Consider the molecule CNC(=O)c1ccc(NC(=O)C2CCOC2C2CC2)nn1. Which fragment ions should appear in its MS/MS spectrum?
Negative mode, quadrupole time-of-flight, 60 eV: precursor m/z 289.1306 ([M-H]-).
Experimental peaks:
strong (>30%): 94.041 179.082
medium (5-30%): 78.023 92.026 151.062
weak (<5%): 66.035 95.024 108.047 121.027 133.049 147.058 149.073
Ion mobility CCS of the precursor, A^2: 174.3
